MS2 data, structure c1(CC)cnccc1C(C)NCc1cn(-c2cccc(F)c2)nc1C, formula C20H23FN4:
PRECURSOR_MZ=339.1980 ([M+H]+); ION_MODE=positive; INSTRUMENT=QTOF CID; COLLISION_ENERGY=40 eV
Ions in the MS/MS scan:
93.0574(3)
108.0809(19) C7H10N+
118.0651(2) C8H8N+
122.0967(10) C8H12N+
134.0967(9) C9H12N+
135.0927(9) C8H11N2+
148.0559(9)
189.0827(100) C11H10FN2+
Collision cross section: 176.2
